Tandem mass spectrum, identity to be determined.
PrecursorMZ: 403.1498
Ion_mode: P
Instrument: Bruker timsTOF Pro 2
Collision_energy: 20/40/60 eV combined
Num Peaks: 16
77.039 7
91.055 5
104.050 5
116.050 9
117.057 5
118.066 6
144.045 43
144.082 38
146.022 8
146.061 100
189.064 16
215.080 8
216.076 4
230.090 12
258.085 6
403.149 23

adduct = [M+H]+
formula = C19H17F3N6O
smiles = O=C(c1cn(-c2ccccc2)nn1)N1CCN(c2ccc(C(F)(F)F)cn2)CC1
